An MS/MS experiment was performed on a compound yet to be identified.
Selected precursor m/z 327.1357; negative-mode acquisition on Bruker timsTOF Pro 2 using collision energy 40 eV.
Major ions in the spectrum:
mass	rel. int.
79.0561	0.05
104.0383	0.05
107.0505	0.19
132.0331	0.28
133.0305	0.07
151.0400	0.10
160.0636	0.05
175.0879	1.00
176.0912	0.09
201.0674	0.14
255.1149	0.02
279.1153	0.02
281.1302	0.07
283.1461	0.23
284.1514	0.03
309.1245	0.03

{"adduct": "[M-H]-", "neutral_mass": "328.1423", "precursor_ion": "C18H19N2O4-", "formula": "C18H20N2O4", "rdbe": "10", "groups": "carboxylic acid; amide; benzene ring", "smiles": "CC(C)c1nc2cc(NC(=O)C3CC=CCC3C(=O)O)ccc2o1"}
